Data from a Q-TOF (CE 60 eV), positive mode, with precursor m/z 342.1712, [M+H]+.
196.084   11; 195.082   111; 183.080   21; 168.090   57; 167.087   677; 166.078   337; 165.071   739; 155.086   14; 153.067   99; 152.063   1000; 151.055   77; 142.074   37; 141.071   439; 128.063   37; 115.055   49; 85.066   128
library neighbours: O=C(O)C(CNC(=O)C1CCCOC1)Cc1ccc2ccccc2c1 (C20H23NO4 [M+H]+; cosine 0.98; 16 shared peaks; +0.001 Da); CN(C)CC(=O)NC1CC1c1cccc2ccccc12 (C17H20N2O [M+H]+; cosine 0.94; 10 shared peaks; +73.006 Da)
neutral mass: 341.1627
formula: C20H23NO4
fragments: 195.082 C14H11O+, 167.087 C13H11+, 166.078 C13H10+, 165.071 C13H9+, 152.063 C12H8+, 151.055 C12H7+, 141.071 C11H9+, 85.066 C5H9O+
groups: carboxylic acid; amide; benzene ring
smiles: O=C(O)C(CNC(=O)C1CCCCO1)Cc1ccc2ccccc2c1
